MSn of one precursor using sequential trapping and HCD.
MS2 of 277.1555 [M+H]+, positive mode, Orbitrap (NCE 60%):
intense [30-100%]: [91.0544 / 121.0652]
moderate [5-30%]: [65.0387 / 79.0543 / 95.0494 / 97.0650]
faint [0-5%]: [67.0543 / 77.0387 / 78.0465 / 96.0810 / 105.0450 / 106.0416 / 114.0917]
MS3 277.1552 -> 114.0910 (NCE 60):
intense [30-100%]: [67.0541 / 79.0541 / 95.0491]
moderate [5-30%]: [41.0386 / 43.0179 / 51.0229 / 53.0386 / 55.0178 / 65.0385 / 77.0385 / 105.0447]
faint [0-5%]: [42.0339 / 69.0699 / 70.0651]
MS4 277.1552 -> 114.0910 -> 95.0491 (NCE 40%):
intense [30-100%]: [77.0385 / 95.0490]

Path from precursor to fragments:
C15H21N2O3+ -(C9H9NO2)-> C6H12NO+ -(H5N)-> C6H7O+
Chemical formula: C15H20N2O3
Predicted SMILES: COc1cccc(CNC(=O)NC2CC3CCC2O3)c1
Which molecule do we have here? 1-[(3-methoxyphenyl)methyl]-3-{7-oxabicyclo[2.2.1]heptan-2-yl}urea
